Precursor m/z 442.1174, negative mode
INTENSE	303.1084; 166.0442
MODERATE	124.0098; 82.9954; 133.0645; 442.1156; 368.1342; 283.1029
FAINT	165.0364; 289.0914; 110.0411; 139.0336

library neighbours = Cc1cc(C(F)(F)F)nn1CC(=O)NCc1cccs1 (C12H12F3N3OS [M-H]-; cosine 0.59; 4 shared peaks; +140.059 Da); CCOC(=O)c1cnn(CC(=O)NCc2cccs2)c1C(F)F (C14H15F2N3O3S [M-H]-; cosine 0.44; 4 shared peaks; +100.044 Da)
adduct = [M-H]-
neutral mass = 443.1250
candidate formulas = C21H22FN5OS2 (-0.7 ppm), C14H22N9O4PS (-1.4 ppm), C16H22F4N3O5P (+3.1 ppm); 125 CHNOPSFCl formulas within 5 ppm
formula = C21H22FN5OS2
smiles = C1CN(c2ccccc2F)CCN1c1cc(SCC(=O)NCc2cccs2)ncn1
instrument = Orbitrap ID-X, MSn scans merged into one pseudo-MS2
collision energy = NCE 20/30/40/60 merged
